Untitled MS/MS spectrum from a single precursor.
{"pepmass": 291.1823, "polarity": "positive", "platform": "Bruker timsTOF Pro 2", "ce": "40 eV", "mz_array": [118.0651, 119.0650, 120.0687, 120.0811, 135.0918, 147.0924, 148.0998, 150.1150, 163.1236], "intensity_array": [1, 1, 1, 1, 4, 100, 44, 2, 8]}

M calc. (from [M+H]+): 291.1823 - 1.0073 = 290.1750 Da
12 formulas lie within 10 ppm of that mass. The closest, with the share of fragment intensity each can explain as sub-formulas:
C8H22N10S +0.2 ppm, 5%
C15H22N4O2 +2.6 ppm, 99%
C8H19FN10O +7.9 ppm, 98%
C10H20F2N8 -9.9 ppm, 37%
The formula C15H22N4O2 best accounts for the observed fragments, at +2.6 ppm and RDBE 7.
How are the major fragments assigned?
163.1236 C10H15N2+, loss of C5H8N2O2
148.0998 C9H12N2+, loss of C6H11N2O2
147.0924 C9H11N2+, loss of C6H12N2O2
135.0918 C8H11N2+, loss of C7H12N2O2
Pretty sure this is N1-{[3-(1-methoxyethyl)-1,2,4-oxadiazol-5-yl]methyl}-N1,N2,N2-trimethylbenzene-1,2-diamine, C15H22N4O2, SMILES COC(C)c1noc(CN(C)c2ccccc2N(C)C)n1.
